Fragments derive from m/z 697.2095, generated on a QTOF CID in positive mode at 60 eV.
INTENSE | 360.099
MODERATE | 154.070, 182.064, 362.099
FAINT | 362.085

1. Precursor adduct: [2M+Na]+
2. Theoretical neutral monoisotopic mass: 337.1096
3. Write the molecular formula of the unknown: C15H19N3O4S
4. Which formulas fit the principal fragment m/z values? 360.099 C15H19N3NaO4S+; 182.064 C9H12NOS+
5. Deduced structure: COC(=O)CCc1nc(Cn2c3c(sc2=O)CCCCC3)no1
